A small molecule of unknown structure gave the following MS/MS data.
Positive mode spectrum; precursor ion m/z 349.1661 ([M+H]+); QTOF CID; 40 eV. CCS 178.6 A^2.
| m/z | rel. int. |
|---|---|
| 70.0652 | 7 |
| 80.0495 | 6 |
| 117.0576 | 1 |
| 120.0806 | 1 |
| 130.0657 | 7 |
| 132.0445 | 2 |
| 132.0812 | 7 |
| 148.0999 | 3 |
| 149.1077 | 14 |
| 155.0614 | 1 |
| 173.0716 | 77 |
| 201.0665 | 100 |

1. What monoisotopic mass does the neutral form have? 348.1586
2. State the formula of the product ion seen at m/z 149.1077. C9H13N2+
3. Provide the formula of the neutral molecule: C20H20N4O2
4. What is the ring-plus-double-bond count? 13
5. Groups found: amide, benzene ring, pyridine, pyrrolidine, pyrimidine
6. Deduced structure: O=C(CCc1nc2ccccc2c(=O)[nH]1)N1CCCC1c1ccncc1
